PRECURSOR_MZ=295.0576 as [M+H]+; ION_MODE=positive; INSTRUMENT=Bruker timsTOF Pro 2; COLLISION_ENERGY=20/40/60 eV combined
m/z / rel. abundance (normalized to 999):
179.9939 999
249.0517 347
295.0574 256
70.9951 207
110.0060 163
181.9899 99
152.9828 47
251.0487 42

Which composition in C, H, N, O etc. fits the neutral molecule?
C13H14N2O2S2
Exercise: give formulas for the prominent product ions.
249.0517 C12H13N2S2+; 179.9939 C8H6NS2+; 110.0060 C5H4NS+
Inferred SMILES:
O=C(O)C1CCCN1Cc1csc(-c2cccs2)n1
